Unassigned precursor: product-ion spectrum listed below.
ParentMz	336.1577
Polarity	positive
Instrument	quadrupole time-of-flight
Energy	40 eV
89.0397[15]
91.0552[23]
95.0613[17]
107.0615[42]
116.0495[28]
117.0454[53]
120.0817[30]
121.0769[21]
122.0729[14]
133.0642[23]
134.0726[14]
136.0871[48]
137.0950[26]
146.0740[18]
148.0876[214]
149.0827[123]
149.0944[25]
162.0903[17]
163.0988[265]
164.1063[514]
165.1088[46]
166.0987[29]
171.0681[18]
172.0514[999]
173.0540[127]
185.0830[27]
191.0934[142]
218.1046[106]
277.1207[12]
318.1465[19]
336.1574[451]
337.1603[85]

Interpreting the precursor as [M+H]+ gives M = 336.1577 - 1.0073, i.e. 335.1504 Da.
Accurate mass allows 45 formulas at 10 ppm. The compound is C17H17N7O (+2.9 ppm, 13 rings plus double bonds).
Can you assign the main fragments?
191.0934 C9H11N4O+, loss of C8H7N3
172.0514 C9H6N3O+, loss of C8H12N4
163.0988 C8H11N4+, loss of C9H7N3O
149.0827 C7H9N4+, loss of C10H9N3O
148.0876 C8H10N3+, loss of C9H8N4O
136.0871 C7H10N3+, loss of C10H8N4O
117.0454 C7H5N2+, loss of C10H13N5O
These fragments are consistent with N-methyl-6-(2-phenyl-2H-1,2,3-triazole-4-carbonyl)-5H,6H,7H,8H-pyrido[4,3-c]pyridazin-3-amine, C17H17N7O (CNc1cc2c(nn1)CCN(C(=O)c1cnn(-c3ccccc3)n1)C2).
